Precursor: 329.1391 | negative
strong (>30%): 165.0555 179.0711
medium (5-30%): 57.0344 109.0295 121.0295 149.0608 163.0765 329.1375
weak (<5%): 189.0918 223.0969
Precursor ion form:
[M-H]-
MolecularFormula:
C19H22O5
Write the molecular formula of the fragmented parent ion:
C19H21O5-
The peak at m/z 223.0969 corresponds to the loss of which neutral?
C7H6O
Natural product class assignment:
Shikimates and Phenylpropanoids / Diarylheptanoids
Top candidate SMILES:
O=C(CCc1ccc(O)cc1)CC(O)CCc1ccc(O)c(O)c1
Putative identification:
(5S)-7-(3,4-dihydroxyphenyl)-5-hydroxy-1-(4-hydroxyphenyl)heptan-3-one
It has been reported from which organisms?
Curcuma kwangsiensis, Alnus japonica
Which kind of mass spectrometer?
Orbitrap ID-X
Energy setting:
30% (normalized)
